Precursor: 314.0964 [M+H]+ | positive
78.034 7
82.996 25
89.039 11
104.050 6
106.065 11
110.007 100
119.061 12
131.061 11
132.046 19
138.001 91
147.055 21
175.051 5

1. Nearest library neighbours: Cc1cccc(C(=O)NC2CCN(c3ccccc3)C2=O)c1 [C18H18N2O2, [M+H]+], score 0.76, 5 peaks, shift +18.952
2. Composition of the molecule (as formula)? C16H15N3O2S
3. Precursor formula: C16H16N3O2S+
4. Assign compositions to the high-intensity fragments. 147.055 C8H7N2O+, 138.001 C6H4NOS+, 132.046 C8H6NO+, 131.061 C8H7N2+, 119.061 C7H7N2+, 110.007 C5H4NS+, 106.065 C7H8N+, 89.039 C7H5+
5. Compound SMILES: CCSc1ccc(C(=O)Nc2ccc3c(c2)C(=O)NC3)cn1
6. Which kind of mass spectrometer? Bruker timsTOF Pro 2
7. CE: 60 eV
8. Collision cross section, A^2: 177.8
